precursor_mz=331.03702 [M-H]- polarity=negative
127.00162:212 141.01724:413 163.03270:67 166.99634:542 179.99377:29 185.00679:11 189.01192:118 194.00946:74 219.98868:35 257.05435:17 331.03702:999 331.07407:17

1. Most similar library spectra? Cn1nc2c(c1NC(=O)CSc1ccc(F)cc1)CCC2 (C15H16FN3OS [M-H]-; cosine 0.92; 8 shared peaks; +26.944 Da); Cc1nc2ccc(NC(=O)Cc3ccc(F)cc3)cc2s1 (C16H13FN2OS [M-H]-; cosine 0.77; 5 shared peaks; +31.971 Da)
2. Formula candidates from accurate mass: C9H14ClF5O5 (-2.1 ppm), C14H4F4N6 (+2.8 ppm), C16H13FN2OS2 (-3.1 ppm), C10H19Cl2N2O4P (-5.0 ppm); 55 CHNOPSFCl formulas within 5 ppm
3. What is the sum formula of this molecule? C16H13FN2OS2
4. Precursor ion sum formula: C16H12FN2OS2-
5. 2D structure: Cc1nc2cc(NC(=O)CSc3ccc(F)cc3)ccc2s1
6. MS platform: Orbitrap ID-X
7. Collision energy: NCE 20%
